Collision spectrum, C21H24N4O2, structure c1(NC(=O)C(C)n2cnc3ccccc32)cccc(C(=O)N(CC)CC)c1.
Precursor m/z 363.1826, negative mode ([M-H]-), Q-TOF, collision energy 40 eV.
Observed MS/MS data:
117.046	100	C7H5N2-
191.119	10	C11H15N2O-
245.129	3	C14H17N2O2-
363.185	3	C21H23N4O2-
